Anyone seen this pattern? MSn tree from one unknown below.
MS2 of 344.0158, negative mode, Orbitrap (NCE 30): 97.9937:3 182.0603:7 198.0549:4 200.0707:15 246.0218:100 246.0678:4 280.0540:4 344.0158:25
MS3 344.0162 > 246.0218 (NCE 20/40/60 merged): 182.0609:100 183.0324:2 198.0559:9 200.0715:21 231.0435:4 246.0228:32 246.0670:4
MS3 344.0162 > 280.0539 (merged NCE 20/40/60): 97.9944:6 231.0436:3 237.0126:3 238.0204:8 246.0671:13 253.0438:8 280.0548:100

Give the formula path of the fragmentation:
C15H10N3O3S2- -(C3H2N2S)-> C12H8NO3S-
So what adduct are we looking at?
[M-H]-
Formula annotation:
C15H11N3O3S2
SMILES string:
c1ccc2c(S(=O)(=O)Nc3nccs3)ccc3c2c1C(=O)N3C
Compound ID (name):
1-methyl-2-oxo-N-(1,3-thiazol-2-yl)-1,2-dihydrobenzo[cd]indole-6-sulfonamide
